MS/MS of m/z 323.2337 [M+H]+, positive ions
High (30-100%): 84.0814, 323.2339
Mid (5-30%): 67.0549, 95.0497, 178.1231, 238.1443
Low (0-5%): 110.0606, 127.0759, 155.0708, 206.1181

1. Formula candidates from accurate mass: C11H30N8OS (+0.3 ppm), C18H30N2O3 (+2.4 ppm), C13H31ClN6O (+5.1 ppm); 14 CHNOPSFCl formulas within 10 ppm
2. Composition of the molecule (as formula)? C18H30N2O3
3. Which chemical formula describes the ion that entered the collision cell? C18H31N2O3+
4. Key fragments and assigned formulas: 238.1443 C13H20NO3+; 178.1231 C11H16NO+; 95.0497 C6H7O+; 84.0814 C5H10N+; 67.0549 C5H7+
5. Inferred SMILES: C1CCCN(C2CCCN(C(=O)C3CCCC3C(=O)OC)C2)C1
6. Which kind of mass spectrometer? Bruker timsTOF Pro 2
7. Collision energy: 20/40/60 eV combined
8. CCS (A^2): 174.1
